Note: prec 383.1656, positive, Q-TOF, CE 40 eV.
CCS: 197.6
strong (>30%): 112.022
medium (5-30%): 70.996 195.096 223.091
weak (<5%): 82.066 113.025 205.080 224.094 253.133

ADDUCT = [M+H]+
FORMULA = C19H22N6OS
SMILES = n1c(CN2CCC(C(=O)Nc3ccc(-n4nccn4)cc3)CC2)csc1C
